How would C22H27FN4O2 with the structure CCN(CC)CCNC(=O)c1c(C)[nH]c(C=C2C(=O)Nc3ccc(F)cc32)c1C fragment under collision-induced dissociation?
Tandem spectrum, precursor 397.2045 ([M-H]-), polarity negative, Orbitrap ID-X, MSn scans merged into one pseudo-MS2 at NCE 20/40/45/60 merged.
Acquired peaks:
41.998	0.190 = CNO-
94.066	0.087 = C6H8N-
149.028	0.076
211.067	0.075 = C13H8FN2-
212.075	0.072 = C13H9FN2-
255.093	1.000
296.083	0.091
397.203	0.346 = C22H26FN4O2-
